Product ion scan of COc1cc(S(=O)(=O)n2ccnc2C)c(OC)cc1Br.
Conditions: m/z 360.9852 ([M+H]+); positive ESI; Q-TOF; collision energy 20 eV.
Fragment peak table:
m/z=214.970 int=1.00 ion=C8H8BrO2+
m/z=360.985 int=0.99 ion=C12H14BrN2O4S+
m/z=278.932 int=0.64 ion=C8H8BrO4S+
m/z=136.052 int=0.40 ion=C8H8O2+
m/z=108.057 int=0.31 ion=C7H8O+
m/z=230.965 int=0.31
m/z=188.973 int=0.22
m/z=186.976 int=0.17 ion=C7H8BrO+
m/z=184.959 int=0.06 ion=C7H6BrO+
m/z=145.008 int=0.04 ion=C4H5N2O2S+
m/z=124.052 int=0.03
